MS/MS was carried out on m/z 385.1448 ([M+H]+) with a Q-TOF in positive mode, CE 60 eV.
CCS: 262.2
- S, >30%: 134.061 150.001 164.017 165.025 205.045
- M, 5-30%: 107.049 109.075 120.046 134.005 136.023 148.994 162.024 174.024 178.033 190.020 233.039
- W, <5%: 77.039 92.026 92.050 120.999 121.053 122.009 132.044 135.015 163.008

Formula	C18H20N6O2S
Name	N-(4-methoxyphenyl)-4-[2-(4-methyl-4H-1,2,4-triazol-3-yl)pyrrolidine-1-carbonyl]-1,3-thiazol-2-amine
Smiles	COc1ccc(Nc2nc(C(=O)N3CCCC3c3nncn3C)cs2)cc1
